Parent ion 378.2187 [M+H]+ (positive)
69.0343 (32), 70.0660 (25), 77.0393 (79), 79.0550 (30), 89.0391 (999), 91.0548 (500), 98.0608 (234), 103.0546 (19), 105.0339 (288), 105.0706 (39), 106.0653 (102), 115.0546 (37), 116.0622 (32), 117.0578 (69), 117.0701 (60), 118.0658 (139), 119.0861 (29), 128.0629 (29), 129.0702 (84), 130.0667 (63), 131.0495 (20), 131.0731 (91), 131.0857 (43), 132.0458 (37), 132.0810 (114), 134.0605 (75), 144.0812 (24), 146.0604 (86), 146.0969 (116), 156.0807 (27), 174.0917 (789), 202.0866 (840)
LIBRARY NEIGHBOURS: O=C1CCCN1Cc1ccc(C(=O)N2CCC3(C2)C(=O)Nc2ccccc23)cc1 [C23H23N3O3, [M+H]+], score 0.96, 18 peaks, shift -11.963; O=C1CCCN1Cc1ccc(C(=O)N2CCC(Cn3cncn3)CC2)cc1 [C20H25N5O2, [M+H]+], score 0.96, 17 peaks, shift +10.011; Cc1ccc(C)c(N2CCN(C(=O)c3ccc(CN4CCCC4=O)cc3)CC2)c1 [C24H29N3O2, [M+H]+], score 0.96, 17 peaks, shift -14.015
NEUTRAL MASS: 377.2103
FORMULA: C23H27N3O2
FRAGMENTS: 202.0866 C12H12NO2+; 174.0917 C11H12NO+; 105.0339 C7H5O+; 91.0548 C7H7+; 89.0391 C7H5+
DIAGNOSTIC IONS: 105.0339 = benzoyl; 91.0548 = benzyl/tropylium
SMILES: C(=O)(c1ccc(CN2CCCC2=O)cc1)N1CCN(c2ccccc2C)CC1
INSTRUMENT: Bruker timsTOF Pro 2
COLLISION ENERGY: 60 eV
CCS: 204.8
